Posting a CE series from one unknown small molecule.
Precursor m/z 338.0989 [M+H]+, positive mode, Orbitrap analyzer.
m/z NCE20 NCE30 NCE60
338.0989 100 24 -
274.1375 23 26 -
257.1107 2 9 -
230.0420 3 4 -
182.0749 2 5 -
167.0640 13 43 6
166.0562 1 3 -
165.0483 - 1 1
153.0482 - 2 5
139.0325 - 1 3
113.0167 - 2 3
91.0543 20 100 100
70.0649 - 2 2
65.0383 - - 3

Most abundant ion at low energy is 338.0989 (C15H20N3O2S2+); at high energy it is 91.0543 (C7H7+).
Top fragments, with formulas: 167.0640 C8H11N2S+, 91.0543 C7H7+. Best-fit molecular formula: C15H19N3O2S2. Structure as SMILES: O=S(=O)(Cc1ccccc1)NCC1CCCN1c1nccs1.
